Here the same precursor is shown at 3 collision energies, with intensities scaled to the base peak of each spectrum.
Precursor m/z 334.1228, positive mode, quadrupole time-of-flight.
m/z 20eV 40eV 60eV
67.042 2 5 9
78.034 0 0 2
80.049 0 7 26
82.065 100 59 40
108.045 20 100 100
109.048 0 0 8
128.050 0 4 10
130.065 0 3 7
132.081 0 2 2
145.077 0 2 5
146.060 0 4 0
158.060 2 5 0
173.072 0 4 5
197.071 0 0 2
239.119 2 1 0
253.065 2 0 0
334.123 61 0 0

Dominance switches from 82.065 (C5H8N+) to 108.045 (C6H6NO+) across the collision energy range.
Adduct	[M+H]+
Fragments	128.050 C9H6N+; 108.045 C6H6NO+; 82.065 C5H8N+; 80.049 C5H6N+
Formula	C16H19N3O3S
Smiles	Cn1cccc1C(=O)Nc1cccc2c1CCN(S(C)(=O)=O)C2
